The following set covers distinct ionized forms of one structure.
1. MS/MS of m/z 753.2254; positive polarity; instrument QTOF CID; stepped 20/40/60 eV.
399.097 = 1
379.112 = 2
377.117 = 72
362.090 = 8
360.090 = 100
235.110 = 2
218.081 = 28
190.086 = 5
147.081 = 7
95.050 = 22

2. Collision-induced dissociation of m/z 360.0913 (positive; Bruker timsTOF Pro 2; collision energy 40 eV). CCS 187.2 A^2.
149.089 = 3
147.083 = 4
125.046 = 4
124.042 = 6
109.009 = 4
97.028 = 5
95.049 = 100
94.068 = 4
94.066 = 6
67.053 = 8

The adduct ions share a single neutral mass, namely 376.1091 from 753.2254 as [2M+H]+; 376.1106 from 360.0913 as [M+H-NH3]+.
formula	C18H20N2O5S
fragments	from the [2M+H]+ precursor, 360.090 C18H18NO5S+; 218.081 C12H12NO3+; 190.086 C11H12NO2+; 95.050 C6H7O+
name	5-[(benzenesulfonyl)methyl]-N-(2-carbamoylcyclopentyl)furan-2-carboxamide
smiles	O=S(=O)(Cc1ccc(C(=O)NC2CCCC2C(N)=O)o1)c1ccccc1
